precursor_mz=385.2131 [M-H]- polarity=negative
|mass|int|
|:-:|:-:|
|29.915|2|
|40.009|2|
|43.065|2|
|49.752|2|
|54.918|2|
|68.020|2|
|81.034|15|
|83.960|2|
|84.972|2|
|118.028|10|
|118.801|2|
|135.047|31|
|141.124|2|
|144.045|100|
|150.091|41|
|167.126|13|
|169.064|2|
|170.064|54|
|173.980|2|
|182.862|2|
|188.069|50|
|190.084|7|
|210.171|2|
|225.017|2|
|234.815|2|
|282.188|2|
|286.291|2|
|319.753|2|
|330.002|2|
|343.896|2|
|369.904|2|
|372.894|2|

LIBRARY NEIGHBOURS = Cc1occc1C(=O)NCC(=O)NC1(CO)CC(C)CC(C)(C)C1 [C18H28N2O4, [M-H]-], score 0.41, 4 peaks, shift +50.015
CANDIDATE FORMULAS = C22H30N2O4 (-0.5 ppm), C23H31FN2S (+3.1 ppm), C23H28F2N2O (+8.8 ppm); 59 CHNOPSFCl formulas within 10 ppm
FORMULA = C22H30N2O4
FRAGMENTS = 170.064 C11H8NO-, 144.045 C9H6NO-, 135.047 C8H7O2-, 81.034 C5H5O-
SMILES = CC1(C)CN(C(=O)C2CCCN2C(=O)c2ccccc2O)CC2(CCCC2)O1
INSTRUMENT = Bruker timsTOF Pro 2
COLLISION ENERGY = 60 eV
CCS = 197.0
